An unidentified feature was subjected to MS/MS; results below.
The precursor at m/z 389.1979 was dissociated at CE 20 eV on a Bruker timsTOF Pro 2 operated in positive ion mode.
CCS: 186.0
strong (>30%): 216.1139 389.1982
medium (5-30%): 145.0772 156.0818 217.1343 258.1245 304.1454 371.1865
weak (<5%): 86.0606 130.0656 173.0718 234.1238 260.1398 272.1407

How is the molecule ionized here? [M+H]+. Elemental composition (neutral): C23H24N4O2. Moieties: amide; benzene ring; indole; morpholine; pyrazole. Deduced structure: Cn1nc(CC(=O)N2CCOCC2Cc2c[nH]c3ccccc23)c2ccccc21.
